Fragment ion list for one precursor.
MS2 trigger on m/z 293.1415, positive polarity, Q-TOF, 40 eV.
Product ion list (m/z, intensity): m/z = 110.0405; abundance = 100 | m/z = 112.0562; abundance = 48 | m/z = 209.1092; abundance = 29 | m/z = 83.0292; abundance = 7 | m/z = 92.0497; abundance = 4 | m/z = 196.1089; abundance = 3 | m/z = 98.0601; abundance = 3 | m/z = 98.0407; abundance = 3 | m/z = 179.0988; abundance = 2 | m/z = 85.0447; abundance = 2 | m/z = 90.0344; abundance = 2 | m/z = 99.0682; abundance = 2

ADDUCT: [M+H]+
NEUTRAL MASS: 292.1336
FRAGMENTS: 209.1092 C11H14FN2O+; 112.0562 C6H7FN+; 110.0405 C6H5FN+; 92.0497 C6H6N+
FORMULA: C14H17FN4O2
GROUPS: tertiary amine; pyridine; morpholine; aryl fluoride
NAME: (2R,3S)-4-[(5-fluoropyridin-3-yl)methyl]-2-methyl-3-(3-methyl-1,2,4-oxadiazol-5-yl)morpholine
SMILES: Cc1noc(C2C(C)OCCN2Cc2cncc(F)c2)n1
